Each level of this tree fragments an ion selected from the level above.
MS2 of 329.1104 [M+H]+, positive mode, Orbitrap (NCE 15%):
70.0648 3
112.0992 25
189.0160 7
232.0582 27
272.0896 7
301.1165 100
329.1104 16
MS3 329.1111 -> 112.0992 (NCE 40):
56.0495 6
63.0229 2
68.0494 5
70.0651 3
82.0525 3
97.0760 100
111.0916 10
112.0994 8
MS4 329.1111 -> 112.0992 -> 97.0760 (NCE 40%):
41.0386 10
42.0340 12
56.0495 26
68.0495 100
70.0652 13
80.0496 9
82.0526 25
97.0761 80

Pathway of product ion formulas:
C15H16F3N2O3+ -(C9H4F3O3)-> C6H12N2+ -(CH3)-> C5H9N2+
{"formula": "C15H15F3N2O3", "smiles": "O=C(c1cc(O)ccc1C(F)(F)F)N1CCN(C2CC2)C(=O)C1"}
